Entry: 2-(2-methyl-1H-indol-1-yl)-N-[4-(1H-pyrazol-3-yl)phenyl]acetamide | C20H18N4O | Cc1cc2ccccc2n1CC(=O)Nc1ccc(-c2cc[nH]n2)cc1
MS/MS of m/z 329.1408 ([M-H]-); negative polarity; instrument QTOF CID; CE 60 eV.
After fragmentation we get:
Mass	abundance (%)	label
116.050	10	C8H6N-
117.046	14
129.058	86	C9H7N-
130.066	100	C9H8N-
142.067	48	C10H8N-
157.064	20	C11H9O-
158.072	37	C9H8N3-
184.053	65	C10H6N3O-
